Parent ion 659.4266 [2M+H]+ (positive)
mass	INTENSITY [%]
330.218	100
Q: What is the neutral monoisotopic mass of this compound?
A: 329.2103
Q: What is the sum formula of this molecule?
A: C19H27N3O2
Q: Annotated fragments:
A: 330.218 C19H28N3O2+
Q: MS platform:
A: Bruker timsTOF Pro 2
Q: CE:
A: 20 eV
Q: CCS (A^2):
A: 260.8
